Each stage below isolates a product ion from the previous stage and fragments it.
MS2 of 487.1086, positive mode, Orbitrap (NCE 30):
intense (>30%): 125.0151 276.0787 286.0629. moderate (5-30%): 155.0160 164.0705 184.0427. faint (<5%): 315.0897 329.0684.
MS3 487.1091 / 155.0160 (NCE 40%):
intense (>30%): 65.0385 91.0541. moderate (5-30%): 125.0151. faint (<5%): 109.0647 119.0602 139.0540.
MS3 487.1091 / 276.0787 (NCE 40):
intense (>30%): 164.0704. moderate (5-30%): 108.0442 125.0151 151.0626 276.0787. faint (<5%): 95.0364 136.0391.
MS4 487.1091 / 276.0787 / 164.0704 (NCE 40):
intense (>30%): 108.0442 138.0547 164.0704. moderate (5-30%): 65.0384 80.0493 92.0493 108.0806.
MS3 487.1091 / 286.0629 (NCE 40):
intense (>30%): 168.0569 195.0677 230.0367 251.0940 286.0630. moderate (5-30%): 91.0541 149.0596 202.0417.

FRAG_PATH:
C24H24ClN2O5S+, minus C17H17ClN2O3 gives C7H7O2S+
C24H24ClN2O5S+, minus C8H11NO3S gives C16H13ClNO2+
- Ionized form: [M+H]+
- Neutral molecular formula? C24H23ClN2O5S
- Please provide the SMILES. Cc1ccc(S(=O)(=O)N(CC(=O)Nc2ccc3c(c2)OCCO3)Cc2ccc(Cl)cc2)cc1
